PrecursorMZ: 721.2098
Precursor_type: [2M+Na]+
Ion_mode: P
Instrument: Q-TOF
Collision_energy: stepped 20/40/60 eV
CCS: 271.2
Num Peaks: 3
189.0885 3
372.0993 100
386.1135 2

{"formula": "C16H19N3O4S", "precursor_ion": "C32H38N6NaO8S2+", "groups": "sulfonamide; benzene ring", "smiles": "c1(NS(=O)(=O)c2ccc3c(c2)CCO3)nnc(C2CCCCC2)o1", "name": "N-(5-cyclohexyl-1,3,4-oxadiazol-2-yl)-2,3-dihydro-1-benzofuran-5-sulfonamide"}
